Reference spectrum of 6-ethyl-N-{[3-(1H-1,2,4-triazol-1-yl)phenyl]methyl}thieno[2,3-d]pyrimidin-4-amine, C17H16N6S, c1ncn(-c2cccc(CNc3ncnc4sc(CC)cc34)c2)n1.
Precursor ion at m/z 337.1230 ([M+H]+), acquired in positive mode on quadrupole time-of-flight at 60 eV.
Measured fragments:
W ≤ 5 %: m/z 117.059, 157.064
M 5–30 %: m/z 78.035, 102.047, 103.055, 137.018, 164.029
S > 30 %: m/z 77.040, 89.040, 104.051, 131.061, 158.072
Ion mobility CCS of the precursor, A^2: 185.6
